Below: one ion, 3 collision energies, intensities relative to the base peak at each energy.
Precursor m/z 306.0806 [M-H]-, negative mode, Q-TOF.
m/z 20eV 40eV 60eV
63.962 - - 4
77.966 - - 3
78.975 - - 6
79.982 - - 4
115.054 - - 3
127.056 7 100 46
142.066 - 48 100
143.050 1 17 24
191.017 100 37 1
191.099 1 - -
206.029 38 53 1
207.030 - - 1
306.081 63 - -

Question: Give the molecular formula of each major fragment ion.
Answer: 206.029 C10H8NO2S-; 191.017 C10H7O2S-; 127.056 C10H7-
Question: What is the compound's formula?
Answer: C15H17NO4S
Question: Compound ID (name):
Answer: (2S)-3-methyl-2-(naphthalene-2-sulfonamido)butanoic acid
Question: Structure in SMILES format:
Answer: CC(C)C(NS(=O)(=O)c1ccc2ccccc2c1)C(=O)O
